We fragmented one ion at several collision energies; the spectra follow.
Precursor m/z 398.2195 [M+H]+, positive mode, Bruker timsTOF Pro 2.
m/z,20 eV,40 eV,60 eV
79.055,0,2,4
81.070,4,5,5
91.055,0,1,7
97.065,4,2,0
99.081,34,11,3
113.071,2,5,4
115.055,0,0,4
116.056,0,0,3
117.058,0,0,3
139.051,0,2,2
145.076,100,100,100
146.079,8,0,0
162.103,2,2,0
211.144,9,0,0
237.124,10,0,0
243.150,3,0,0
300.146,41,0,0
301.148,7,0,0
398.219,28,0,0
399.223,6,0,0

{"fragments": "300.146 C15H18N5O2+; 145.076 C9H9N2+; 99.081 C6H11O+", "formula": "C21H27N5O3", "name": "1,3-dimethyl-N-[(1-methyl-1H-indazol-6-yl)methyl]-5-[(oxan-2-yl)methoxy]-1H-pyrazole-4-carboxamide", "smiles": "Cc1nn(C)c(OCC2CCCCO2)c1C(=O)NCc1ccc2cnn(C)c2c1"}
